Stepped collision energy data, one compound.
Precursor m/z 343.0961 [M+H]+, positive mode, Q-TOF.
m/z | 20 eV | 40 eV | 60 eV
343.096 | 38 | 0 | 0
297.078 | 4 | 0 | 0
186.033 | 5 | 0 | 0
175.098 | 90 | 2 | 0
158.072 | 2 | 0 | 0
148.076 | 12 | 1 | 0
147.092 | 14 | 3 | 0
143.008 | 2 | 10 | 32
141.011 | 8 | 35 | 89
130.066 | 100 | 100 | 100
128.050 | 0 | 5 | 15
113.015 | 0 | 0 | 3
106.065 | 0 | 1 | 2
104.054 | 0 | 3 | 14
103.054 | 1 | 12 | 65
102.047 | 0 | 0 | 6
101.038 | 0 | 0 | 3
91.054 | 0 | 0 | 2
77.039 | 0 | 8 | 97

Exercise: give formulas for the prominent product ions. 175.098 C9H11N4+; 148.076 C9H10NO+; 141.011 C7H6ClO+; 77.039 C6H5+. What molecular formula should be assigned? C17H15ClN4O2. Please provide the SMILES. O=C(Cc1ccc(O)cc1Cl)NCc1cn(-c2ccccc2)nn1.
